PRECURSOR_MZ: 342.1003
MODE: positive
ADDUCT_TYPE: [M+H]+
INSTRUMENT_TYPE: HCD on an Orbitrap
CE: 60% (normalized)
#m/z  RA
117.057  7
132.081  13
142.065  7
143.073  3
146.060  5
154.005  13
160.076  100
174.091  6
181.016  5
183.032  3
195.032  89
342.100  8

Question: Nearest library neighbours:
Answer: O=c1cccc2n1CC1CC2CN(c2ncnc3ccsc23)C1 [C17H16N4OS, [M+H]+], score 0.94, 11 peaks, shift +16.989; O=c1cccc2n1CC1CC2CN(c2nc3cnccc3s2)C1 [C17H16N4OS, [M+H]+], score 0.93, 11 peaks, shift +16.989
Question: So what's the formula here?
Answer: C18H16ClN3O2
Question: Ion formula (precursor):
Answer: C18H17ClN3O2+
Question: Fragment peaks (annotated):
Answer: 195.032 C9H8ClN2O+; 160.076 C10H10NO+; 154.005 C7H5ClNO+
Question: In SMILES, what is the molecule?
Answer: O=c1cccc2n1CC1CC2CN(c2nc3ccc(Cl)cc3o2)C1
